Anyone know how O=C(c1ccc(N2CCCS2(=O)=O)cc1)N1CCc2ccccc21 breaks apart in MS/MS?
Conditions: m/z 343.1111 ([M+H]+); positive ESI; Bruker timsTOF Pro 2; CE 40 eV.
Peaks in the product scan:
strong (>30%): 224.038
medium (5-30%): 132.045 226.036
weak (<5%): 128.050 160.076
Ion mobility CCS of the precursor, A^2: 182.8
